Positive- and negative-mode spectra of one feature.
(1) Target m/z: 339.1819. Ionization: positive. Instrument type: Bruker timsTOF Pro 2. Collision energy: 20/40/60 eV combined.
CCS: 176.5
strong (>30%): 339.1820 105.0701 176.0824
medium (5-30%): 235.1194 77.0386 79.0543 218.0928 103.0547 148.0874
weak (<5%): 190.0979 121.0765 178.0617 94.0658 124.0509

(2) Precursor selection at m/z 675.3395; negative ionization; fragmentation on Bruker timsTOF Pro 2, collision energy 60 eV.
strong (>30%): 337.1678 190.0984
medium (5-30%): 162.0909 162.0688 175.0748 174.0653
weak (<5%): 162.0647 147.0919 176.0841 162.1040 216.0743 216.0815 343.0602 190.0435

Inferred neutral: 338.1746 from 339.1819 as [M+H]+; 338.1734 from 675.3395 as [2M-H]-
FORMULA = C19H22N4O2
FRAGMENTS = from the [M+H]+ precursor, 235.1194 C11H15N4O2+; 176.0824 C9H10N3O+; 105.0701 C8H9+; 79.0543 C6H7+; 77.0386 C6H5+
SMILES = Cc1nc2cc(O)nn2c(C)c1CCC(=O)NC(C)c1ccccc1
